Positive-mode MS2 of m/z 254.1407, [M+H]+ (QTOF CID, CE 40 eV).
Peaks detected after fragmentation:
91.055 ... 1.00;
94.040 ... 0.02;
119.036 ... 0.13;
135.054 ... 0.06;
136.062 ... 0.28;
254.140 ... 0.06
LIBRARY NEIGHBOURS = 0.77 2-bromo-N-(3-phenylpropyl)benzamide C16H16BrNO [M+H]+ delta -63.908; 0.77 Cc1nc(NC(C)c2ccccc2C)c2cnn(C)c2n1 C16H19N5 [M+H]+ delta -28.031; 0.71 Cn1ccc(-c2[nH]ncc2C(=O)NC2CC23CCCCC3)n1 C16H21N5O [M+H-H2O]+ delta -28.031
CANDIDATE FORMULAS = C11H24FNS2 (0.0 ppm), C14H15N5 (+2.7 ppm), C9H21FN3O2P (-8.4 ppm); 11 CHNOPSFCl formulas within 10 ppm
FORMULA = C14H15N5
FRAGMENTS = 136.062 C5H6N5+; 135.054 C5H5N5+; 119.036 C5H3N4+; 91.055 C7H7+
GROUPS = benzene ring; imidazole; pyrimidine
NAME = N-(3-phenylpropyl)-9H-purin-6-amine
SMILES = c1ccc(CCCNc2ncnc3[nH]cnc23)cc1
